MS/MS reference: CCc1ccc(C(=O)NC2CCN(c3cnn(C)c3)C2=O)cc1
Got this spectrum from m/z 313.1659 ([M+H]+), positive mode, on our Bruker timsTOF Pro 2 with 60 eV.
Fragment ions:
* 77.0389=66.1%
* 79.0546=72.6%
* 95.0610=2.9%
* 103.0546=72.0%
* 105.0702=100.0%
* 108.0556=4.6%
* 133.0659=83.9%
Ion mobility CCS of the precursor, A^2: 180.2
